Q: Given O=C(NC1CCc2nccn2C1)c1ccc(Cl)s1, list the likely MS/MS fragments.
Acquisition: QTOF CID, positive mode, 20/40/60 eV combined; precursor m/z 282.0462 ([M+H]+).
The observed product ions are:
Dominant [> 30 %]:
144.951; 282.047
Intermediate [5–30 %]:
72.985; 106.053; 116.957; 119.061; 121.077; 139.087
Minor [≤ 5 %]:
81.045; 82.053; 95.061
Collision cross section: 163.6
